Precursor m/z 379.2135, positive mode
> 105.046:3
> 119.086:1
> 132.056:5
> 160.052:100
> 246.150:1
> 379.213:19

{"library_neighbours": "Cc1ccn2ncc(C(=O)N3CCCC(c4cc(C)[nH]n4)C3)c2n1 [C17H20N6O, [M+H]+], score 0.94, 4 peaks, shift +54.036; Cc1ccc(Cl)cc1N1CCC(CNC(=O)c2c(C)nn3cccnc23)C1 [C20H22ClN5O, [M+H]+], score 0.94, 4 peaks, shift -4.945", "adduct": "[M+H]+", "neutral_mass": "378.2056", "candidate_formulas": "C19H27FN4O3 (-1.3 ppm), C22H26N4O2 (+1.7 ppm), C14H31ClN8S (-4.9 ppm), C15H31N4O5P (+8.0 ppm); 52 CHNOPSFCl formulas within 10 ppm", "formula": "C22H26N4O2", "precursor_ion": "C22H27N4O2+", "smiles": "Cc1ccn2ncc(C(=O)N(CCc3ccc(C)cc3)CC3CCCO3)c2n1", "instrument": "Bruker timsTOF Pro 2", "collision_energy": "stepped 20/40/60 eV", "ccs": "191.0"}
